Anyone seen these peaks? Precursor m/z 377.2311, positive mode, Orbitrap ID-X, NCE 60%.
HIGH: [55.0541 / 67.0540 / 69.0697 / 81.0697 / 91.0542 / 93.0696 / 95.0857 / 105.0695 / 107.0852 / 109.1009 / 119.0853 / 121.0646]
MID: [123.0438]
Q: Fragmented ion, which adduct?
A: [M+H]+
Q: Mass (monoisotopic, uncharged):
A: 376.2250
Q: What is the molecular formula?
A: C22H32O5
Q: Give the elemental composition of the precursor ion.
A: C22H33O5+
Q: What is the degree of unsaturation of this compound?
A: 7
Q: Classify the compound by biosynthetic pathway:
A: Terpenoids > Diterpenoids
Q: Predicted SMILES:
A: CC(=O)OCC(=CC(=O)O)CCC1C(C)=CC(=O)C2C(C)(C)CCCC12C
Q: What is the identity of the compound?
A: 16-Acetoxy-6-oxo-7,13-labdadien-15-oic acid
